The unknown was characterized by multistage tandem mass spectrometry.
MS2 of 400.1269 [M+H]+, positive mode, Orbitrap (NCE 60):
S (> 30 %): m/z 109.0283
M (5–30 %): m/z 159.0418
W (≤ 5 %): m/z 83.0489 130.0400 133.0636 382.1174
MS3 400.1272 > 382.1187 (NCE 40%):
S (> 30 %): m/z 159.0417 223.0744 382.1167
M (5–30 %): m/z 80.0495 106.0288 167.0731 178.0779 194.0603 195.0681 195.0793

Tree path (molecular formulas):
C21H17F3N3O2+ -(H2O)-> C21H15F3N3O+
formula: C21H16F3N3O2
name: NP-G2-044
smiles: Cc1occc1C(=O)Nc1nn(Cc2ccc(C(F)(F)F)cc2)c2ccccc12
